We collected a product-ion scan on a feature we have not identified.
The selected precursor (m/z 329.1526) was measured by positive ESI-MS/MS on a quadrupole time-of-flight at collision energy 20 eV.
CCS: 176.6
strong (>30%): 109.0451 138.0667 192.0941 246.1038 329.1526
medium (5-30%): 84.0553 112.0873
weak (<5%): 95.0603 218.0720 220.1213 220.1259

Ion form [M+H]+; neutral M computed as 329.1526 - 1.0073 = 328.1453.
The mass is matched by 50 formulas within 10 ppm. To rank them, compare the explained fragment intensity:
C16H17FN6O +1.6 ppm, 100%
C13H18F2N6O2 -1.8 ppm, 90%
C14H22FN4O2P -3.4 ppm, 90%
C15H22ClFN4O -3.9 ppm, 90%
C15H21FN2O5 +5.7 ppm, 90%
C16H17FN6O explains the most fragment signal, so it is taken as the formula (+1.6 ppm, 11 rings plus double bonds).
Fragment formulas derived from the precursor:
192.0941 C10H11FN3+, loss of C6H7N3O
138.0667 C6H8N3O+, loss of C10H10FN3
112.0873 C5H10N3+, loss of C11H8FN3O
109.0451 C7H6F+, loss of C9H12N6O; fluorobenzyl
84.0553 C3H6N3+, loss of C13H12FN3O
Substructure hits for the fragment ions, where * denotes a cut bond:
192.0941 *Nc1ccnn1Cc1ccc(F)cc1
138.0667 *C(=O)Nc1c(C)n[nH]c1C
112.0873 *Nc1c(C)n[nH]c1C
109.0451 *Cc1ccc(F)cc1
Result: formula C16H17FN6O, SMILES Cc1n[nH]c(C)c1NC(=O)Nc1ccnn1Cc1ccc(F)cc1
